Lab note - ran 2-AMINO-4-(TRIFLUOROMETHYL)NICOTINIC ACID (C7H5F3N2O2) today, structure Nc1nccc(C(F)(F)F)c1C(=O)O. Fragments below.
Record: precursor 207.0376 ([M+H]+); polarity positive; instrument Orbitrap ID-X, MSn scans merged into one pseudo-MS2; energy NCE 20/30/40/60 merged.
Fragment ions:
# m/z | Int. %
64.0181 | 12
68.9945 | 4
89.0196 | 13
107.0102 | 4
114.0149 | 5
132.0255 | 6
134.0211 | 5
141.0258 | 84
167.0251 | 4
187.0314 | 3
189.0270 | 100
207.0377 | 29
